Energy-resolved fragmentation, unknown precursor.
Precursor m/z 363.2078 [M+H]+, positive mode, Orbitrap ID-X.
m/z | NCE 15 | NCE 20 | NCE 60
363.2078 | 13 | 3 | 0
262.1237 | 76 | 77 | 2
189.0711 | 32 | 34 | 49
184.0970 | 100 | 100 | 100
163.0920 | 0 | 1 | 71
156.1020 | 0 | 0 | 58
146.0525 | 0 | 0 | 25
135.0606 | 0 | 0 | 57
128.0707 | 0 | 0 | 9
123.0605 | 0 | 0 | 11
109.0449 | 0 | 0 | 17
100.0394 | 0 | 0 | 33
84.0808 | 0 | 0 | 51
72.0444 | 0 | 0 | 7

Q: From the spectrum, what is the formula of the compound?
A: C20H27FN2O3
Q: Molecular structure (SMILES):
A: CC1c2ccc(F)cc2CC(C)N1C(=O)CCC(=O)N1CCC(O)CC1
